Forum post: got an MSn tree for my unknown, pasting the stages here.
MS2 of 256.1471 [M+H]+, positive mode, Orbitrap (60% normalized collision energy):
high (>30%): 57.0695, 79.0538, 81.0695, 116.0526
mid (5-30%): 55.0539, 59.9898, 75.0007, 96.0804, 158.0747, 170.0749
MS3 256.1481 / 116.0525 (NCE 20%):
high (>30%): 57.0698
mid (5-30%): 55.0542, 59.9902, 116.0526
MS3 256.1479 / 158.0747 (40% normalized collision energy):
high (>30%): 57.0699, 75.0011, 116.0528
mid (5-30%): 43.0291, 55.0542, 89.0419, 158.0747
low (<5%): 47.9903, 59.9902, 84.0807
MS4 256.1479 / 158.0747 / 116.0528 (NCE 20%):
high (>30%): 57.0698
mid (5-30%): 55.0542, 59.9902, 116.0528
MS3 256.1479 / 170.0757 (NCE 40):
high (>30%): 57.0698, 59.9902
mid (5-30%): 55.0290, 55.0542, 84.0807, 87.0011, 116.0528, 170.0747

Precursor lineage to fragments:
C12H22N3OS+, minus C6H10O gives C6H12N3S+, minus CH2N2 gives C5H10NS+
C12H22N3OS+, minus C5H10O gives C7H12N3S+
FORMULA: C12H21N3OS
SMILES: CC(C)(C)c1nsc(NCC2(O)CCCC2)n1
